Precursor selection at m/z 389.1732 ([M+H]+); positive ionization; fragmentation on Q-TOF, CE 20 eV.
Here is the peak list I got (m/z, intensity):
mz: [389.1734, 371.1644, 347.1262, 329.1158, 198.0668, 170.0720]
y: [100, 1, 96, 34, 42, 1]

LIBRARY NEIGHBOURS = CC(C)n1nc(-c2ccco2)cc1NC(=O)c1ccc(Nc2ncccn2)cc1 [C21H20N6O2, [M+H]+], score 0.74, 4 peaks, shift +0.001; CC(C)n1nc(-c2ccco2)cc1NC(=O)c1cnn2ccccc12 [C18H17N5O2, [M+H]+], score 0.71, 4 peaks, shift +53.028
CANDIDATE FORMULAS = C10H23ClF2N10O2 (-0.7 ppm), C21H20N6O2 (+3.0 ppm), C15H25ClN6O4 (+8.6 ppm); 111 CHNOPSFCl formulas within 10 ppm
FORMULA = C21H20N6O2
FRAGMENTS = 347.1262 C18H15N6O2+; 329.1158 C18H13N6O+; 198.0668 C11H8N3O+
GROUPS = amide; aniline nitrogen; benzene ring; furan; pyrazole; pyrimidine
SMILES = CC(C)n1nc(-c2ccco2)cc1NC(=O)c1cccc(Nc2ncccn2)c1
NAME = N-[3-(furan-2-yl)-1-(propan-2-yl)-1H-pyrazol-5-yl]-3-[(pyrimidin-2-yl)amino]benzamide
